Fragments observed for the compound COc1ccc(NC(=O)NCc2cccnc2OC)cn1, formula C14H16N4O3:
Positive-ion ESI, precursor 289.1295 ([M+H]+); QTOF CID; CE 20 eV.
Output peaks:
{151.051   1.00 / 289.130   0.54 / 122.061   0.13 / 139.088   0.10 / 125.072   0.03}
